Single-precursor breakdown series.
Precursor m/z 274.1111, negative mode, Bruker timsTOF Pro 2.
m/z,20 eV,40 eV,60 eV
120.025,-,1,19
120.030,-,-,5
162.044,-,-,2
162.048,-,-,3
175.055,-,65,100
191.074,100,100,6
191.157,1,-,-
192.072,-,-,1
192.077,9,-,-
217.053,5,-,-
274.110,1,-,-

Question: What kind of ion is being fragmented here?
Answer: [M-H]-
Question: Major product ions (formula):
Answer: 191.074 C9H8FN4-
Question: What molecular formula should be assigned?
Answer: C13H14FN5O
Question: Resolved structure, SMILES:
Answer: C=CCNC(=O)NCc1nc(-c2ccc(F)cc2)n[nH]1
